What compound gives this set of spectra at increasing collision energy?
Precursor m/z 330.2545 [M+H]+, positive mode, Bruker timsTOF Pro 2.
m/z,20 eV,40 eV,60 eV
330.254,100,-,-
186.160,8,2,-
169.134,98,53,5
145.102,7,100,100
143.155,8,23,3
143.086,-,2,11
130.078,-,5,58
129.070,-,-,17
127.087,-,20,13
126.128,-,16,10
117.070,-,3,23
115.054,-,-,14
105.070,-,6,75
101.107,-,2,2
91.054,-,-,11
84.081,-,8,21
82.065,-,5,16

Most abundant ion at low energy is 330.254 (C20H32N3O+); at high energy it is 145.102 (C11H13+).
{"fragments": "169.134 C9H17N2O+; 145.102 C11H13+; 143.155 C8H19N2+; 143.086 C11H11+; 130.078 C10H10+; 129.070 C10H9+; 127.087 C6H11N2O+; 126.128 C8H16N+", "formula": "C20H31N3O", "smiles": "Cc1ccc2c(c1)C(NC(=O)NCC1CCN(C(C)C)C1)CCC2", "name": "1-(7-methyl-1,2,3,4-tetrahydronaphthalen-1-yl)-3-{[1-(propan-2-yl)pyrrolidin-3-yl]methyl}urea"}
